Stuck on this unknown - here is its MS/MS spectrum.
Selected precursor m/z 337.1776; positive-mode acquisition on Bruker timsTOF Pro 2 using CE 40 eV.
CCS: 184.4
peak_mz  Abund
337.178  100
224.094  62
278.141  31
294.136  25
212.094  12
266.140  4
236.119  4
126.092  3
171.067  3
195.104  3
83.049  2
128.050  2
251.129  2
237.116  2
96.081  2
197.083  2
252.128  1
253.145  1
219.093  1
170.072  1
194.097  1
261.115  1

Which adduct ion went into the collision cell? [M+H]+. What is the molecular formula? C18H20N6O. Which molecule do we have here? N,3-dimethyl-1-{5-phenyl-[1,2,4]triazolo[1,5-a]pyrimidin-7-yl}pyrrolidine-3-carboxamide. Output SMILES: CNC(=O)C1(C)CCN(c2cc(-c3ccccc3)nc3ncnn23)C1.
